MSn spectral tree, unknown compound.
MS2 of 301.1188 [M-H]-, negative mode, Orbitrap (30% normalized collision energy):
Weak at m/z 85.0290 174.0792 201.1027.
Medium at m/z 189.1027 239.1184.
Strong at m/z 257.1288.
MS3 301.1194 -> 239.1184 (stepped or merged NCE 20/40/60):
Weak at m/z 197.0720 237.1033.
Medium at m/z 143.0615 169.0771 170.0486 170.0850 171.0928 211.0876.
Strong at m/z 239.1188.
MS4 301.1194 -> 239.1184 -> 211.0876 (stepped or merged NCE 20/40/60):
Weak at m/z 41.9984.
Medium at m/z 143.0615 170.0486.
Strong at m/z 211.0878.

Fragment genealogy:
C16H17N2O4- -(CH2O3)-> C15H15N2O- -(C2H4)-> C13H11N2O-
Which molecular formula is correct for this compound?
C16H18N2O4
Structure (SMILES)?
O=C1CCCCN1c1cccc(NC(=O)C2(C(=O)O)CC2)c1
